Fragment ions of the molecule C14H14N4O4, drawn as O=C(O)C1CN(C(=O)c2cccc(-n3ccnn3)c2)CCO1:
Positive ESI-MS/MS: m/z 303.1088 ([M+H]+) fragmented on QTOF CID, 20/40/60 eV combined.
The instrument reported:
      m/z        RA
===================
   75.024        35
   89.039        42
  116.050        90
  144.045       100
  172.051        51
  257.104        20
  303.110        67
Ion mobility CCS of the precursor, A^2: 169.6
